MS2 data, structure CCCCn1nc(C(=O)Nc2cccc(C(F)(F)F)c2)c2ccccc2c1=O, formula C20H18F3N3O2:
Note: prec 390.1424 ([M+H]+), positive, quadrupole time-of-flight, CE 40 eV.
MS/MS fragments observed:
{90.034, 5%} = C6H4N+;{117.045, 10%} = C7H5N2+;{130.029, 44%} = C8H4NO+;{145.040, 100%};{147.056, 13%};{160.038, 14%} = C7H5F3N+;{168.026, 5%};{173.035, 93%} = C9H5N2O2+;{188.032, 17%} = C8H5F3NO+;{229.097, 4%} = C13H13N2O2+;{271.069, 4%};{294.067, 8%} = C16H9FN3O2+;{314.074, 47%} = C16H10F2N3O2+;{316.070, 14%} = C16H9F3N3O+;{334.079, 14%};{390.142, 8%} = C20H19F3N3O2+
